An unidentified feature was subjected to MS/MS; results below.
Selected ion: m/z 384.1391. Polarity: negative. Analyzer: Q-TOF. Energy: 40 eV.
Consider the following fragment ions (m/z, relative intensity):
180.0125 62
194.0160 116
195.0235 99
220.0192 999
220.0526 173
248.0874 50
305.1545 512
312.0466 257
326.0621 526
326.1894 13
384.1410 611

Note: [M-H]- assumed; M = 384.1391 + 1.0073 = 385.1464 Da.
Even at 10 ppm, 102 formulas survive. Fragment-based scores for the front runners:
C20H23N3O3S +0.9 ppm, 100%
C13H29ClN5O2PS -1.1 ppm, 94%
C19H25ClFNO4 +2.0 ppm, 96%
C17H24FN3O4S -2.0 ppm, 100%
C15H24ClN7OS +3.2 ppm, 100%
Rather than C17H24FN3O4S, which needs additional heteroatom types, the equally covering C20H23N3O3S is selected (+0.9 ppm, RDBE 11).
Sub-formulas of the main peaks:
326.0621 C16H12N3O3S-, loss of C4H10
312.0466 C15H10N3O3S-, loss of C5H12
305.1545 C19H19N3O-, loss of CH3O2S
220.0192 C9H6N3O2S-, loss of C11H16O
195.0235 C8H7N2O2S-, loss of C12H15NO
194.0160 C8H6N2O2S-, loss of C12H16NO
Cleaved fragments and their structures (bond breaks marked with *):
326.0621 *Oc1ccc(CNc2ncnc3ccc(S(C)(=O)=O)cc23)cc1
312.0466 *Oc1ccc(CNc2ncnc3ccc(S(*)(=O)=O)cc23)cc1
305.1545 *c1ccc2ncnc(NCc3ccc(OCC(C)C)cc3)c2c1
220.0192 *Nc1ncnc2ccc(S(C)(=O)=O)cc12
Final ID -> CC(C)COc1ccc(CNc2ncnc3ccc(S(C)(=O)=O)cc23)cc1 | C20H23N3O3S
